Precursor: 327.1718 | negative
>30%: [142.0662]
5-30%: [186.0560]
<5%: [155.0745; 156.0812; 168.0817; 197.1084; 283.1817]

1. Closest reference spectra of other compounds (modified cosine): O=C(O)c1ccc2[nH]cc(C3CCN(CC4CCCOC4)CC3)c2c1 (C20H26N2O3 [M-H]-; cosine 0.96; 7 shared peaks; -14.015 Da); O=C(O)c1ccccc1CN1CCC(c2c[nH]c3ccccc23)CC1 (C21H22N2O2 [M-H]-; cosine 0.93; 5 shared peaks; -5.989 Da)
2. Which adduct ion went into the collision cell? [M-H]-
3. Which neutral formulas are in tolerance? C19H24N2O3 (+1.2 ppm), C16H31ClF2S (-3.7 ppm), C10H29N6O2PS (-6.0 ppm), C19H27ClF2 (+6.5 ppm); 38 CHNOPSFCl formulas within 10 ppm
4. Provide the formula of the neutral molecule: C19H24N2O3
5. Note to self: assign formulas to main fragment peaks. 283.1817 C18H23N2O-; 186.0560 C11H8NO2-; 168.0817 C12H10N-; 156.0812 C11H10N-; 142.0662 C10H8N-
6. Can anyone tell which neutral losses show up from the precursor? CO2 (carbon dioxide) to 283.1817
7. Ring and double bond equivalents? 9
8. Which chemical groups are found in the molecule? carboxylic acid, tertiary amine, benzene ring, indole, piperidine
9. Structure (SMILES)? O=C(O)c1ccc2[nH]cc(C3CCN(CC4CCCO4)CC3)c2c1
10. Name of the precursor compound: 3-{1-[(oxolan-2-yl)methyl]piperidin-4-yl}-1H-indole-5-carboxylic acid
11. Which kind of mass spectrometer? Bruker timsTOF Pro 2
12. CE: 60 eV
13. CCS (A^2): 188.6
